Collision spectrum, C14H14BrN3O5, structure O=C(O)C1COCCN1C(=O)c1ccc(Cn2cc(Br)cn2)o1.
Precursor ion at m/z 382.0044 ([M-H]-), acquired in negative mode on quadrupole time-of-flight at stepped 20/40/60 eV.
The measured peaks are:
# Major (30-100%)
144.9404 [C3H2BrN2-]	268.9572
# Moderate (5-30%)
78.9188 [Br-]	224.9664 [C8H6BrN2O-]	338.0126 [C13H13BrN3O3-]	382.0025 [C14H13BrN3O5-]
